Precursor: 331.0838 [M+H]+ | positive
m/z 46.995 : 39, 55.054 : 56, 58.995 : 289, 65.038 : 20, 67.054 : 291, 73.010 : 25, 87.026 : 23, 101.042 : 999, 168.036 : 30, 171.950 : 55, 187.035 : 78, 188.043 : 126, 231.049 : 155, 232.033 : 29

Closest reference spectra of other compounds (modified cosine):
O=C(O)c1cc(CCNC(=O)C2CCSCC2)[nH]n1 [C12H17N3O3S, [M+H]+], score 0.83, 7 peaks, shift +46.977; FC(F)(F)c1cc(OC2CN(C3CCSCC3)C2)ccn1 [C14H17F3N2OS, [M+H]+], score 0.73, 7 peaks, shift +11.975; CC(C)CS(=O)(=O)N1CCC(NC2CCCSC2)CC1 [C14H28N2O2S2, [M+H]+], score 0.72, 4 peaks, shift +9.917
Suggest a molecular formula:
C13H13F3N4OS
Q: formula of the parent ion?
C13H14F3N4OS+
Which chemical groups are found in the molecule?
amide, thioether, imidazole, trifluoromethyl
Propose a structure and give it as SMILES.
O=C(NC1CCCSC1)c1nc(C(F)(F)F)n2ccncc12
MS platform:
Orbitrap ID-X
Which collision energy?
60% (normalized)
